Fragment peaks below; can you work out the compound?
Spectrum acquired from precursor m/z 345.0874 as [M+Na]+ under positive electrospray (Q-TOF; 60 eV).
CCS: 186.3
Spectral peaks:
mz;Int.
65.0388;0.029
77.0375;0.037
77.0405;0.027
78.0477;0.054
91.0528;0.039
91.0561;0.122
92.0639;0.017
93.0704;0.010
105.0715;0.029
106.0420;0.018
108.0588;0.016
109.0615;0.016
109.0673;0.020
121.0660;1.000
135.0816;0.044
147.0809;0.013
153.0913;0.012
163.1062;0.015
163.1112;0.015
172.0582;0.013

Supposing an [M+Na]+ ion, M works out to 345.0874 - 22.9892 = 322.0982 Da.
Elemental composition C15H18N2O4S (-1.7 ppm, RDBE 8), picked from 69 formulas within 10 ppm.
Annotated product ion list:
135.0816 C9H11O+, loss of C6H7N2NaO3S
121.0660 C8H9O+, loss of C7H9N2NaO3S
78.0477 C6H6+, loss of C9H12N2NaO4S
77.0375 C6H5+, loss of C9H13N2NaO4S
Note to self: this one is CCc1ccc(C(COC)NC(=O)c2cc(C(N)=O)cs2)o1, C15H18N2O4S.
